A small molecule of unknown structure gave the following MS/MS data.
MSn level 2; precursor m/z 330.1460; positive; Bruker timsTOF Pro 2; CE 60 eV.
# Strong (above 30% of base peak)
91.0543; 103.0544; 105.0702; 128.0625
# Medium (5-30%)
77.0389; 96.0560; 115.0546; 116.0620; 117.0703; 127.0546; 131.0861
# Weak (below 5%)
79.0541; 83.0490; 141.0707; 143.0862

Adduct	[M+H]+
Formula	C17H19N3O4
Smiles	O=C(O)Cn1ccc(NC(=O)C2(c3ccccc3)CCOCC2)n1
